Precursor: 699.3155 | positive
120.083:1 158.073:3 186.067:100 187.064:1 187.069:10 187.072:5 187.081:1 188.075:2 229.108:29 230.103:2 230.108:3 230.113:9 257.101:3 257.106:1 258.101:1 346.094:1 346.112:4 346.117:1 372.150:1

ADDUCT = [2M+H]+
FORMULA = C19H19N5O2
FRAGMENTS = 229.108 C12H13N4O+, 186.067 C10H8N3O+, 158.073 C9H8N3+
SMILES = Cc1nc(-c2cccc(C(=O)NC(C)C(=O)Nc3ccccc3)c2)n[nH]1
INSTRUMENT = Bruker timsTOF Pro 2
COLLISION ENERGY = 60 eV
CCS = 258.3
